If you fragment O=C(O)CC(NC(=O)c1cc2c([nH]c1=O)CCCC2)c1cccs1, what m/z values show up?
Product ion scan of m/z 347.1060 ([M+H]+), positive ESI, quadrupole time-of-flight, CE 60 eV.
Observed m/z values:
large (over 30%): 85.011,113.006,176.071
medium (5 to 30%): 77.038,93.070,103.054,106.029,120.081,148.076
small (up to 5%): 91.055,111.027,130.066
